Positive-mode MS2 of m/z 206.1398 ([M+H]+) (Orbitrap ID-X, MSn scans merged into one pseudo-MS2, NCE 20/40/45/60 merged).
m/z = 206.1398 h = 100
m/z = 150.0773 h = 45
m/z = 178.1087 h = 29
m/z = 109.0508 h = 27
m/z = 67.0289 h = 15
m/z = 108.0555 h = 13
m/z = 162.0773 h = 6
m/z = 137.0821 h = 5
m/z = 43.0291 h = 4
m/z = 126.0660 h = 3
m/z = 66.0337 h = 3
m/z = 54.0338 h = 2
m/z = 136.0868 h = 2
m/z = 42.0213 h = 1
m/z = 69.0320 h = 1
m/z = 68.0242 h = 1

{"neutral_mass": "205.1327", "formula": "C10H15N5", "neutral_losses": "C2H4 (ethylene) to 178.1087", "class": "Organoheterocyclic compounds > Triazolopyrimidines", "name": "trapidil", "smiles": "n1cnn2c(N(CC)CC)cc(C)nc12"}
